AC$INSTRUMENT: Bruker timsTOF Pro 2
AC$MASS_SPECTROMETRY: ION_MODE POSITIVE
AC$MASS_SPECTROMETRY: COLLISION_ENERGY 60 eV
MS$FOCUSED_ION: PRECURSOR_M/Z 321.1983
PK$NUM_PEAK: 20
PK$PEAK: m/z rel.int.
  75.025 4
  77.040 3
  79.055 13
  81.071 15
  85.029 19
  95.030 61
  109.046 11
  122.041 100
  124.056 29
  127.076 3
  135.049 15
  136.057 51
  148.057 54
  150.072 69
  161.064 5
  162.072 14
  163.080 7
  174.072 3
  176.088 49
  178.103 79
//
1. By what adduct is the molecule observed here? [M+H]+
2. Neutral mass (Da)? 320.1900
3. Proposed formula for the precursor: C18H26FN2O2+
4. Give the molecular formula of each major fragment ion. 178.103 C11H13FN+; 150.072 C9H9FN+; 122.041 C7H5FN+
5. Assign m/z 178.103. C11H13FN+
6. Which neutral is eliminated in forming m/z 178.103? C7H13NO2
7. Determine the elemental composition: C18H25FN2O2
8. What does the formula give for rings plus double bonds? 7
9. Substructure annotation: amide; aniline nitrogen; benzene ring; piperidine; aryl fluoride
10. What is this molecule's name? N-[1-(3-fluorophenyl)piperidin-3-yl]-3-(oxolan-2-yl)propanamide
11. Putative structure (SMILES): O=C(CCC1CCCO1)NC1CCCN(c2cccc(F)c2)C1
